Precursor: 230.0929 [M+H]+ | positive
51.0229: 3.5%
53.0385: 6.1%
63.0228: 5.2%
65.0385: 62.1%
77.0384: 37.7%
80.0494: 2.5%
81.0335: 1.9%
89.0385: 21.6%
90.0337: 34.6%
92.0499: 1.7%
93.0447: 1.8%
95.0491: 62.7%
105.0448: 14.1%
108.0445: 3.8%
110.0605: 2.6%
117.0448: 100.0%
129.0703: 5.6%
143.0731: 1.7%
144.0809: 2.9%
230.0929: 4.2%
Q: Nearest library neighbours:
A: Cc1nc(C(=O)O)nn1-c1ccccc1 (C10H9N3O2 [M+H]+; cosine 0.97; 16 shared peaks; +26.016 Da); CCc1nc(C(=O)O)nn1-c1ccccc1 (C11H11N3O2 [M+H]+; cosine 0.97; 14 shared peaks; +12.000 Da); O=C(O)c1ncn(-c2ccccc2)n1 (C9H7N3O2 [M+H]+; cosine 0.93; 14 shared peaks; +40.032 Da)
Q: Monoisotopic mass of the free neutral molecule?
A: 229.0851
Q: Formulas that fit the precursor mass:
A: C7H14F3N3S (-1.9 ppm), C6H17Cl2N5 (-2.1 ppm), C12H11N3O2 (+2.2 ppm), C9H12FN3O3 (-2.8 ppm), C9H15ClF3N (+4.9 ppm)
Q: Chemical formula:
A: C12H11N3O2
Q: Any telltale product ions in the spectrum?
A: 77.0384 = phenyl
Q: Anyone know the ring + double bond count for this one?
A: 9
Q: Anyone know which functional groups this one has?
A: carboxylic acid, benzene ring
Q: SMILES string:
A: O=C(O)c1nc(C2CC2)n(-c2ccccc2)n1
Q: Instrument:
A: Orbitrap ID-X
Q: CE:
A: NCE 60
